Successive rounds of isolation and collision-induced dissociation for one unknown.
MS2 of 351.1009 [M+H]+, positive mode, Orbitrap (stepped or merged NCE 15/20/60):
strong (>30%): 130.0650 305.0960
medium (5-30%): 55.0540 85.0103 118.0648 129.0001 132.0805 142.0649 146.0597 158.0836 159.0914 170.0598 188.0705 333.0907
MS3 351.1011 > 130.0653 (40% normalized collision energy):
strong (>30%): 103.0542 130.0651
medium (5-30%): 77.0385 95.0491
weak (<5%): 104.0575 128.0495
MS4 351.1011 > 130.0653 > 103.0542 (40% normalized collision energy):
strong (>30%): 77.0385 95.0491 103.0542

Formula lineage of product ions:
C16H19N2O5S+ -(C7H11NO5S)-> C9H8N+ -(CHN)-> C8H7+
{"formula": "C16H18N2O5S", "smiles": "C1C(C(=O)NC(Cc2c[nH]c3ccccc23)C(=O)O)CCS1(=O)=O"}
